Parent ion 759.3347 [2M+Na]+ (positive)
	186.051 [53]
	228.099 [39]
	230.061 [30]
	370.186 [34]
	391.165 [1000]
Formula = C21H24N2O4
Smiles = O=C(O)c1ccccc1C1CCN(C(=O)NCCc2cccc(O)c2)CC1
Instrument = Bruker timsTOF Pro 2
Collision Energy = 60 eV
Ccs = 252.5
